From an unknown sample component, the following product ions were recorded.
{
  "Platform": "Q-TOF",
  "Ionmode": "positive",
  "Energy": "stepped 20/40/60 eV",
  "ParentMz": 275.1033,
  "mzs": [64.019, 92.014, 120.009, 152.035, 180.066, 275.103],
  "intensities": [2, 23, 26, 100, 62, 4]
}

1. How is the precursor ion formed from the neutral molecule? [M+H]+
2. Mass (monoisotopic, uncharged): 274.0954
3. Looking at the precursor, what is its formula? C14H15N2O4+
4. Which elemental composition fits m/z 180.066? C9H10NO3+
5. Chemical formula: C14H14N2O4
6. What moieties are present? ester; amide; methoxy; pyridine; furan
7. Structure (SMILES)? CCN(C(=O)c1cc(C(=O)OC)co1)c1ccncc1
